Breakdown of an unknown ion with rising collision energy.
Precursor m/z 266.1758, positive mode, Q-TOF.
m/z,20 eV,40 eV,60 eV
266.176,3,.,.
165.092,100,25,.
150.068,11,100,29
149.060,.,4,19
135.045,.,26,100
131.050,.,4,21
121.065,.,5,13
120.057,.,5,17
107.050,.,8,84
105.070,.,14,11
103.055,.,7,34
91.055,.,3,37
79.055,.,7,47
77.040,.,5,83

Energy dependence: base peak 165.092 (C10H13O2+) at low CE -> 135.045 (C8H7O2+) at high CE.
Adduct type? [M+H]+
Exercise: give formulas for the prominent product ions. 165.092 C10H13O2+, 150.068 C9H10O2+, 149.060 C9H9O2+, 135.045 C8H7O2+, 131.050 C9H7O+, 121.065 C8H9O+, 120.057 C8H8O+, 107.050 C7H7O+
Formula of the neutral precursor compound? C15H23NO3
Write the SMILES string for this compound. COc1cccc(C(C)NCC2(CO)CC2)c1OC
